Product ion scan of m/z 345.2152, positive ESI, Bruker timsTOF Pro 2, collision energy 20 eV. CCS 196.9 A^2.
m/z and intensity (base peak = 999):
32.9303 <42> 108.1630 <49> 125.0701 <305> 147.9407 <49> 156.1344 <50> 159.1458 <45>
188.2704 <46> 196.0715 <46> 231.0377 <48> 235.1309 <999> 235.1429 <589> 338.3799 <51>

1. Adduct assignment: [M+H]+
2. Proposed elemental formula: C16H24N8O
3. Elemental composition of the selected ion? C16H25N8O+
4. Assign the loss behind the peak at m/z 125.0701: C10H16N6
5. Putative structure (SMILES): Cc1nn(C)c(C)c1C1C(NCc2nnnn2C2CC2)CC(=O)N1C
